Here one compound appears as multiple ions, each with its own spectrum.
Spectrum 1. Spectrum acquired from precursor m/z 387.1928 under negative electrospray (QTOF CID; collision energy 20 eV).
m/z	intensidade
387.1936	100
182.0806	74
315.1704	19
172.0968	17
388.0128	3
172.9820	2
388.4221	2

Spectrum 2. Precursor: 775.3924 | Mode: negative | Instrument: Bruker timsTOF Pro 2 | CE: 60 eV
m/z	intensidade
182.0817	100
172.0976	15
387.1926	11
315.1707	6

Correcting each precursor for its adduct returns 388.2001 from 387.1928 as [M-H]-, 388.1998 from 775.3924 as [2M-H]-.
Which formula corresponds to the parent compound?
C21H28N2O5
Annotate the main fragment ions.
from the [M-H]- precursor, 315.1704 C18H23N2O3-; 182.0806 C9H12NO3-; 172.0968 C8H14NO3-
What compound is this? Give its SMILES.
Cc1cccc(N2CC(C(=O)N(CCC(=O)O)C3CCOCC3)CC2=O)c1C
Proper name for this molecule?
3-{1-[1-(2,3-dimethylphenyl)-5-oxopyrrolidin-3-yl]-N-(oxan-4-yl)formamido}propanoic acid
